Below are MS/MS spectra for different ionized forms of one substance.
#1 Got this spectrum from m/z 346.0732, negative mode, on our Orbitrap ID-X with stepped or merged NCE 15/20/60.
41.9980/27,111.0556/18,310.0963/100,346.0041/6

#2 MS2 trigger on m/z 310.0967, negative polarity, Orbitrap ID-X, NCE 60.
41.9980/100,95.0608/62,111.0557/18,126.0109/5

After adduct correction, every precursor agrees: 311.1038 from 346.0732 as [M+Cl]-; 311.1040 from 310.0967 as [M-H]-.
- what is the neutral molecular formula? C14H18ClN3O3
- Peak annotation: from the [M+Cl]- precursor, 310.0963 C14H17ClN3O3-, 41.9980 CNO-
- Putative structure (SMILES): CCOC(=O)N1CCN(C(=O)Nc2cccc(Cl)c2)CC1
